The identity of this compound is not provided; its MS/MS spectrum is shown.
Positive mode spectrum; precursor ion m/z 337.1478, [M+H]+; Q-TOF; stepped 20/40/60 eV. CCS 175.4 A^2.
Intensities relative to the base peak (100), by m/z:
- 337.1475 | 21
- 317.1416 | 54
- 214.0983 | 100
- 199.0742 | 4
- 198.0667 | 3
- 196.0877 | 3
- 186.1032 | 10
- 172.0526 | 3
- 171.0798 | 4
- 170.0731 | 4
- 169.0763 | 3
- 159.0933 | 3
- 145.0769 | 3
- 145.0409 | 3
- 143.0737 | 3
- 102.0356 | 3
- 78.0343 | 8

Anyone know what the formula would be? C16H18F2N4O2. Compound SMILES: CC(C)c1c(C(=O)N2CCOC(F)(F)C2)cnn1-c1ccccn1.
